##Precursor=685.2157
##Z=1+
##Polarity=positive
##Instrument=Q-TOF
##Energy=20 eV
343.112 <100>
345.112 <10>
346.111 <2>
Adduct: [2M+H]+
Formula: C18H18N2O3S
